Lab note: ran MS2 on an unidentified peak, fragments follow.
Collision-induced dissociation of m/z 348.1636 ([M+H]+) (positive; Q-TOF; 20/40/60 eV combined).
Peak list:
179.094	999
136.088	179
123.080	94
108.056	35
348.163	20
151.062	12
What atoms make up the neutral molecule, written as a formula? C17H19F2N5O
SMILES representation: O=C(NCCc1nnc2n1CCC2)N1CCc2c(F)cc(F)cc2C1
